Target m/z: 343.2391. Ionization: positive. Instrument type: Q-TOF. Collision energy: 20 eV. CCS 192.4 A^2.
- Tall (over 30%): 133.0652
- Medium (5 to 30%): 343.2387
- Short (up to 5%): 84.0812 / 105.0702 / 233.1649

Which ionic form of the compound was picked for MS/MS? [M+H]+
Exact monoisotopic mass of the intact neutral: 342.2307
Which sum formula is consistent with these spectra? C21H30N2O2
Looking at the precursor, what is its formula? C21H31N2O2+
MS2 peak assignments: 233.1649 C14H21N2O+; 133.0652 C9H9O+
What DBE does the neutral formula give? 8
Groups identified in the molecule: amide; benzene ring; piperidine
Please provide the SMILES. Cc1ccc(C(=O)N2CCC(NC(=O)C3CCCCC3)CC2)c(C)c1
